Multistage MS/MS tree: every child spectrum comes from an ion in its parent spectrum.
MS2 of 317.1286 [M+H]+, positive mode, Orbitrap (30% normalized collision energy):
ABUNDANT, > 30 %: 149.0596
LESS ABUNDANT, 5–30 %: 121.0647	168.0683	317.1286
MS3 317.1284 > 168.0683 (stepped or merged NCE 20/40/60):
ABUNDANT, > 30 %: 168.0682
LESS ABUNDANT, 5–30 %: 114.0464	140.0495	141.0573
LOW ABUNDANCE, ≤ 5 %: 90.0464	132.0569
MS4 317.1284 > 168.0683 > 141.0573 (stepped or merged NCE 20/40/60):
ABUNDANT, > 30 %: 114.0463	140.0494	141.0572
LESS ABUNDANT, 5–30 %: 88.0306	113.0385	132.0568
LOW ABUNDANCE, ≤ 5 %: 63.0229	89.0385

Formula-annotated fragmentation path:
C20H17N2O2+ -(C9H9O2)-> C11H8N2+ -(CHN)-> C10H7N+
Formula: C20H16N2O2
Smiles: CC(=O)Oc1ccc(Cn2cnc3cc4ccccc4cc32)cc1
